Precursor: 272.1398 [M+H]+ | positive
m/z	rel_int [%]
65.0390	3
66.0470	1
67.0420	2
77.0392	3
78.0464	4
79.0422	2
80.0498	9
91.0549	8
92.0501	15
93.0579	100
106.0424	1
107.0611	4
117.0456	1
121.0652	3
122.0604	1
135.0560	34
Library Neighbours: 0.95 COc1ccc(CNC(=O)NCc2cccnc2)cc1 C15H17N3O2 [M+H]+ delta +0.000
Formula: C15H17N3O2
Fragments: 135.0560 C7H7N2O+, 93.0579 C6H7N+, 92.0501 C6H6N+, 91.0549 C7H7+, 80.0498 C5H6N+
Smiles: COc1cccc(CNC(=O)NCc2cccnc2)c1
Instrument: Bruker timsTOF Pro 2
Collision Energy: 60 eV
Ccs: 157.3
